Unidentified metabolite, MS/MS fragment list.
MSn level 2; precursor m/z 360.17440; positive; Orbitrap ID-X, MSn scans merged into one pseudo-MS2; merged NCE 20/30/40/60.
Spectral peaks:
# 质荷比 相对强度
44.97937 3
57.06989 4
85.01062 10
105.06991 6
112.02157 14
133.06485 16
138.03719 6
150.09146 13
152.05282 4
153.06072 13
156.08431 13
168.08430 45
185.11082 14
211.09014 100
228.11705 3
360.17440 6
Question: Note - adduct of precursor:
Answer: [M+H]+
Question: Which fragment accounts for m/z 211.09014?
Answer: C10H15N2OS+
Question: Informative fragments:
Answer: 57.06989 = butyl cation
Question: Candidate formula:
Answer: C19H25N3O2S
Question: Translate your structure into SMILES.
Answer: CC(C)(C)c1nc(CCNC(=O)NC2c3ccccc3CC2O)cs1
